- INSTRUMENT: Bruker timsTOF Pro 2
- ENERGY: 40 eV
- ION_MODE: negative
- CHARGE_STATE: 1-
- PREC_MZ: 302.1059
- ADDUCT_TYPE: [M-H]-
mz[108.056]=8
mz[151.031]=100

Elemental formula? C14H14FN5O2. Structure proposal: Fc1ccc2oc(NCC3CCOC3c3ncn[nH]3)nc2c1.
